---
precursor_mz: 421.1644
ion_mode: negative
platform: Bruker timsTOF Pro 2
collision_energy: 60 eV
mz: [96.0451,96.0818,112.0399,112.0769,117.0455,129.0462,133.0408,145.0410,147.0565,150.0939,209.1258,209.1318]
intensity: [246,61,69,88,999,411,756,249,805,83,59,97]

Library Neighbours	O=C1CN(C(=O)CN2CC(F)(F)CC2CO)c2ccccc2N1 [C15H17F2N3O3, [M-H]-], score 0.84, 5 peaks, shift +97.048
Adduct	[M+Cl]-
Candidate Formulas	C20H26N4O4 (-1.1 ppm), C14H28F2N4O6 (-7.0 ppm), C17H30N4O4S (-9.8 ppm); 77 CHNOPSFCl formulas within 10 ppm
Formula	C20H26N4O4
Fragments	150.0939 C9H12NO-; 147.0565 C8H7N2O-; 145.0410 C8H5N2O-; 133.0408 C7H5N2O-; 129.0462 C8H5N2-; 117.0455 C7H5N2-; 112.0769 C6H10NO-; 96.0451 C5H6NO-
Smiles	O=C1CN(C(=O)CN2CCC(C(O)C(=O)NC3CC3)CC2)c2ccccc2N1
